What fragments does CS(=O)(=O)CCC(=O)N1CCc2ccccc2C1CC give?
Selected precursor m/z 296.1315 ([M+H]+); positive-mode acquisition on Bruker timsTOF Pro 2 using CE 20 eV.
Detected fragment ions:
over 30%	296.132 [C15H22NO3S+],162.128 [C11H16N+],145.102 [C11H13+]
5 to 30%	216.139 [C14H18NO+],135.012 [C4H7O3S+]
up to 5%	73.029,117.070 [C9H9+]
